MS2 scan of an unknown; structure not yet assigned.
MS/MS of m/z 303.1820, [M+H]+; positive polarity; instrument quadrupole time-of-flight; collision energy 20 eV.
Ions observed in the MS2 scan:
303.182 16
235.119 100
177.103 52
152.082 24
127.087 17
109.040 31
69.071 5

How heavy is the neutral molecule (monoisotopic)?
302.1743
Proposed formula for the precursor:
C16H23N4O2+
Interpreted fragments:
235.119 C11H15N4O2+, 177.103 C10H13N2O+, 152.082 C7H10N3O+, 127.087 C6H11N2O+, 109.040 C5H5N2O+
Which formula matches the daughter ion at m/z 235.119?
C11H15N4O2+
Which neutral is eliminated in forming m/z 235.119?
C5H8
What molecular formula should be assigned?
C16H22N4O2
Anyone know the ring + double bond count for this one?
8
Present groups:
amide; pyrazole
Connectivity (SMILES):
n1c(C(=O)N(C)Cc2cc(C)on2)cc(C)n1C(C)C1CC1
Common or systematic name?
1-(1-cyclopropylethyl)-N,5-dimethyl-N-[(5-methyl-1,2-oxazol-3-yl)methyl]-1H-pyrazole-3-carboxamide
